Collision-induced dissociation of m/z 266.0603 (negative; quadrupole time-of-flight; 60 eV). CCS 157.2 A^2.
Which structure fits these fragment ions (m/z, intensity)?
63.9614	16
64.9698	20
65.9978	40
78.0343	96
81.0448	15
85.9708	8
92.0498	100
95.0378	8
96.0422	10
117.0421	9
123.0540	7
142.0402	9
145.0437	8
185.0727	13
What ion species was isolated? [M-H]-
Can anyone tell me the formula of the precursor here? C11H12N3O3S-
What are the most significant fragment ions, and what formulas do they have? 92.0498 C6H6N-, 78.0343 C5H4N-, 64.9698 HO2S-
Neutral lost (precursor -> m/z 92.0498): C5H6N2O3S
Provide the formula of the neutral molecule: C11H13N3O3S
RDBE: 7
Please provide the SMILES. Cc1noc(C)c1S(=O)(=O)NCc1ccncc1
